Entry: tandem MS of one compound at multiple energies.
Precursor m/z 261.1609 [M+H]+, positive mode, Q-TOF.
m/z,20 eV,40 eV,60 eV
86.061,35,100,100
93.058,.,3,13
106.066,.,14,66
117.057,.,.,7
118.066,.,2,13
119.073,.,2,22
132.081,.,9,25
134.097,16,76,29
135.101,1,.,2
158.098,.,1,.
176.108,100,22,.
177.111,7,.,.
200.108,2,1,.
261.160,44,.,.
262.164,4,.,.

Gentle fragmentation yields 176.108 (C11H14NO+) as the main ion, while stronger fragmentation makes 86.061 (C4H8NO+) the main ion.
Question: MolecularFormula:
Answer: C15H20N2O2
Question: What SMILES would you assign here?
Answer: CC1Cc2ccccc2N1C(=O)CC1COCCN1
